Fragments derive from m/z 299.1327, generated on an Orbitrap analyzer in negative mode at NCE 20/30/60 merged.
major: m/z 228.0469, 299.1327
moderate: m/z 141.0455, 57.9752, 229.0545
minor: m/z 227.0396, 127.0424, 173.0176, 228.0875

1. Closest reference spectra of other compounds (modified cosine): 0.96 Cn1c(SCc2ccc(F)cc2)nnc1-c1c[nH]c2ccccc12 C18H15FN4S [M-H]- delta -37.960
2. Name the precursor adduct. [M-H]-
3. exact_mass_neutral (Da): 300.1409
4. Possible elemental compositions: C16H20N4S (-3.0 ppm), C17H26Cl2 (-3.9 ppm), C10H25ClN4O2S (+4.3 ppm); 16 CHNOPSFCl formulas within 5 ppm
5. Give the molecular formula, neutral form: C16H20N4S
6. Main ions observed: 229.0545 C11H9N4S-; 228.0469 C11H8N4S-; 227.0396 C11H7N4S-
7. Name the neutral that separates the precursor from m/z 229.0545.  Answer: C5H10
8. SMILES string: S(CCC(C)C)c1nnc(-c2c[nH]c3ccccc23)n1C
